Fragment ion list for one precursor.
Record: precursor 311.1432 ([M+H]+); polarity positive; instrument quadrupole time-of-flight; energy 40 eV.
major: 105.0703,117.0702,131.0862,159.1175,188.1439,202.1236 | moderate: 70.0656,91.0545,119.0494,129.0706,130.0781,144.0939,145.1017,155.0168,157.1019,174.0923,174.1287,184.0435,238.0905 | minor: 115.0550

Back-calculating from [M+H]+, 311.1432 - 1.0073 yields a neutral mass of 310.1359 Da.
Accurate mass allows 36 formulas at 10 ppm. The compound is C15H22N2O3S (+2.6 ppm, 6 rings plus double bonds).
The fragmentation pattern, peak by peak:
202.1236 C13H16NO+, loss of C2H7NO2S
188.1439 C13H18N+, loss of C2H5NO3S
174.0923 C11H12NO+, loss of C4H11NO2S
159.1175 C12H15+, loss of C3H8N2O3S
145.1017 C11H13+, loss of C4H10N2O3S
144.0939 C11H12+, loss of C4H11N2O3S
131.0862 C10H11+, loss of C5H12N2O3S
117.0702 C9H9+, loss of C6H14N2O3S
105.0703 C8H9+, loss of C7H14N2O3S
Structural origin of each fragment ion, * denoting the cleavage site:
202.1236 *C(=O)N1CCC(c2ccccc2C)CC1
159.1175 *CCC(CC*)c1ccccc1C
105.0703 *C(*)c1ccccc1C
The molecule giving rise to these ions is CNS(=O)(=O)CC(=O)N1CCC(c2ccccc2C)CC1 (C15H22N2O3S).
